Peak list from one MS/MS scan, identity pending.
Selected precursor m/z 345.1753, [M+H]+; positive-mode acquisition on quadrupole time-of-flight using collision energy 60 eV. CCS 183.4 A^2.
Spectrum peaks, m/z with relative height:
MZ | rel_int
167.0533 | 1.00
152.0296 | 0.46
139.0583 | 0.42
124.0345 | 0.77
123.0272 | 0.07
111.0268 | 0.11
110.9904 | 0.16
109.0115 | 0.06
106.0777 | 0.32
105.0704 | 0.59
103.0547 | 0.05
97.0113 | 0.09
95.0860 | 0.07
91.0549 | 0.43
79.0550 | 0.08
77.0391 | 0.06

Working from [M+H]+: M = 345.1753 - 1.0073 = 344.1680 Da.
Taking C18H24N4OS from the 50 candidates at 10 ppm (+2.7 ppm error, RDBE 9).
Can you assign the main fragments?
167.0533 C9H11OS+, loss of C9H14N4
139.0583 C8H11S+, loss of C10H14N4O
124.0345 C7H8S+, loss of C11H17N4O
123.0272 C7H7S+, loss of C11H18N4O
110.9904 C5H3OS+, loss of C13H22N4
Annotation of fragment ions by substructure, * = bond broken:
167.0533 *C(=O)c1ccc(C(C)(C)C)s1
139.0583 *c1ccc(C(C)(C)C)s1
110.9904 *C(=O)c1ccc(*)s1
On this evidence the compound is N-[1-(5-tert-butylthiophene-2-carbonyl)piperidin-4-yl]pyridazin-3-amine (C18H24N4OS), SMILES CC(C)(C)c1ccc(C(=O)N2CCC(Nc3cccnn3)CC2)s1.
